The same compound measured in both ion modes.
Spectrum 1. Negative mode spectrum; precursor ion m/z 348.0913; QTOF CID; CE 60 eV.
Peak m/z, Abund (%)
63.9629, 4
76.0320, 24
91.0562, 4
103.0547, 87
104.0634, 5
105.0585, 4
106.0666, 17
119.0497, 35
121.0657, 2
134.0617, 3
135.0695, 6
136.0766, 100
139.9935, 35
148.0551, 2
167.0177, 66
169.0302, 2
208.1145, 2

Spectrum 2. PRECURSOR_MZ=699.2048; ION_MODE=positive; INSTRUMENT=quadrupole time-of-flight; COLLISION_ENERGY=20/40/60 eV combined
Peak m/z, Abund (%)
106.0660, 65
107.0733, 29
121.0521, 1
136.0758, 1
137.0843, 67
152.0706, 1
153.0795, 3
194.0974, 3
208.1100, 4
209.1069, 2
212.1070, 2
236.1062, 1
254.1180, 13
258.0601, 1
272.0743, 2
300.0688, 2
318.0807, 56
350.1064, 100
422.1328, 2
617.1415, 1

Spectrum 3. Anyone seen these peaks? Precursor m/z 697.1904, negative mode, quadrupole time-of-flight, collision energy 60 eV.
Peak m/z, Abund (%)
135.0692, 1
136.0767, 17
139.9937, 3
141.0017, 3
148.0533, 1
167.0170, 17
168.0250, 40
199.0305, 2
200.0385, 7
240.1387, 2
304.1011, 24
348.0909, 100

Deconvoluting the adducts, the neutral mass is 349.0986 from 348.0913 as [M-H]-, 349.0988 from 699.2048 as [2M+H]+, 349.0988 from 697.1904 as [2M-H]-.
Q: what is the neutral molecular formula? C17H19NO5S. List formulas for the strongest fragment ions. from the [2M-H]- precursor, 348.0909 C17H18NO5S-, 304.1011 C16H18NO3S-, 168.0250 C8H8O2S-, 167.0170 C8H7O2S-, 136.0767 C8H10NO-. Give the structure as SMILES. COCc1cccc(NS(=O)(=O)c2ccc(CCC(=O)O)cc2)c1.
